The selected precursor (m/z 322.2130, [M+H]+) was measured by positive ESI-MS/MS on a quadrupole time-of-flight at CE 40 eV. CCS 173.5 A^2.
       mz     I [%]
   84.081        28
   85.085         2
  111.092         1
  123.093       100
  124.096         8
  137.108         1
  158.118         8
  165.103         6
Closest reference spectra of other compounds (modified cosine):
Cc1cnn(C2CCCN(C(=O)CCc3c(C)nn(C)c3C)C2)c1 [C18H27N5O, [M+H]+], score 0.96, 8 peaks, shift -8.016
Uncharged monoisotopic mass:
321.2052
Write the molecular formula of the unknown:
C17H27N3O3
Annotation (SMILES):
COC(=O)CC1CCCCN1C(=O)CCc1c(C)nn(C)c1C
